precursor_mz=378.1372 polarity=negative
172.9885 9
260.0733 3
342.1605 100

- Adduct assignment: [M+Cl]-
- Determine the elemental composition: C14H25N5O3S
- Determine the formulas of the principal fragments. 342.1605 C14H24N5O3S-
- Which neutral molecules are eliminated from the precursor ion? ClH (hydrogen chloride) to 342.1605
- How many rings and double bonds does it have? 5
- SMILES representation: CN1CCN(S(=O)(=O)NC2CC(Cn3cccn3)CC2O)CC1
- Instrument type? Orbitrap ID-X
- Which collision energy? NCE 20%
